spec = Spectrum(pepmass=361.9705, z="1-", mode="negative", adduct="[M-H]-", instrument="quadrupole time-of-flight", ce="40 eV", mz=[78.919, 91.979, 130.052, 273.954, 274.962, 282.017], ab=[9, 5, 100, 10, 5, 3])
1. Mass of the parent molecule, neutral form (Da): 362.9776
2. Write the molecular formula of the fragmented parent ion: C12H13BrNO5S-
3. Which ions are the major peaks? 273.954 C9H9BrNO2S-; 130.052 C5H8NO3-; 91.979 CH2NO2S-; 78.919 Br-
4. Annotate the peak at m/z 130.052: C5H8NO3-
5. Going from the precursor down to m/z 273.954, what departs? C3H4O3
6. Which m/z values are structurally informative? 78.919 = bromide
7. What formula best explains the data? C12H14BrNO5S
8. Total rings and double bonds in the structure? 6
9. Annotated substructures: carboxylic acid, sulfonamide, benzene ring, morpholine, aryl bromide
10. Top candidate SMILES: O=C(O)C1CN(S(=O)(=O)Cc2ccccc2Br)CCO1
11. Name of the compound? 4-[(2-bromophenyl)methanesulfonyl]morpholine-2-carboxylic acid
